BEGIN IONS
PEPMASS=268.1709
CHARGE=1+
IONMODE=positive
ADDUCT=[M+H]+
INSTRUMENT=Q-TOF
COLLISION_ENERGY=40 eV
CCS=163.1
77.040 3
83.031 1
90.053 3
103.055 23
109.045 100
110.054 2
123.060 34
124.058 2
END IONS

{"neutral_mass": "267.1635", "precursor_ion": "C15H23FNO2+", "fragments": "123.060 C8H8F+, 109.045 C7H6F+", "diagnostic_ions": "109.045 = fluorobenzyl", "formula": "C15H22FNO2", "rdbe": "5", "groups": "amide, methoxy, benzene ring, aryl fluoride", "smiles": "COCC(=O)NC(CC(C)(C)C)c1ccc(F)cc1"}
